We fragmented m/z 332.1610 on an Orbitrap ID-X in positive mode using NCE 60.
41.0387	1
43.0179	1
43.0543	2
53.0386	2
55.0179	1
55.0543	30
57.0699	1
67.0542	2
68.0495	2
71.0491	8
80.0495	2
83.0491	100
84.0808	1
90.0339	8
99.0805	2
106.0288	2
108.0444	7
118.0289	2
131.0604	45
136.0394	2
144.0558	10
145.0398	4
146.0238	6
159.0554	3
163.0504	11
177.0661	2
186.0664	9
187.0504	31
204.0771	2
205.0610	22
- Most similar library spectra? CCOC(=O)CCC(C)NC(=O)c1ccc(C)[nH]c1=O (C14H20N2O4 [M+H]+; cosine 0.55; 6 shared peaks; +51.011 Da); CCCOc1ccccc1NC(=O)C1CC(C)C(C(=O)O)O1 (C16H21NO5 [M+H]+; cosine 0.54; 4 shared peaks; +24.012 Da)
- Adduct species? [M+H]+
- Monoisotopic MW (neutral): 331.1532
- Formula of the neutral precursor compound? C17H21N3O4
- Putative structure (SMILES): CCOC1COCCC1NC(=O)c1cccn2c(=O)cc(C)nc12
